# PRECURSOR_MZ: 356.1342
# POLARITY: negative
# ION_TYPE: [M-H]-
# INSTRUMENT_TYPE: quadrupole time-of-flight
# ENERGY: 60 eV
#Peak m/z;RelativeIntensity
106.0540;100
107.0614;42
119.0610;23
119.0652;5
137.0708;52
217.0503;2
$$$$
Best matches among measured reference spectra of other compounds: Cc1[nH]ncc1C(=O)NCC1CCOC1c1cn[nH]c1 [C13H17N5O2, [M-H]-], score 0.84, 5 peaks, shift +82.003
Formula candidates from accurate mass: C15H18F3N5O2 (+0.6 ppm), C16H22F2N3O2P (-0.8 ppm), C9H21ClFN9O3 (-7.0 ppm), C10H25ClN7O3P (-8.5 ppm), C18H15N9 (-10.0 ppm); 64 CHNOPSFCl formulas within 10 ppm
Molecular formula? C15H18F3N5O2
Annotated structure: Cc1nn(CC(F)(F)F)cc1C(=O)NCC1CCOC1c1cn[nH]c1
